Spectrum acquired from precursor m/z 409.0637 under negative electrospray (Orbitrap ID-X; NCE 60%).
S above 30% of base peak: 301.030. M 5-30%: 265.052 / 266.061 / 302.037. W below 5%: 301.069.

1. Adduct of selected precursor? [M+Cl]-
2. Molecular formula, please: C18H16ClFN4O2
3. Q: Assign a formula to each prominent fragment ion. 301.030 C14H7ClFN4O-
4. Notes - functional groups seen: aniline nitrogen; benzene ring; pyrimidine; aryl fluoride; aryl chloride
5. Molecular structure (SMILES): Nc1cc2c(Nc3ccc(F)c(Cl)c3)ncnc2cc1OC1CCOC1
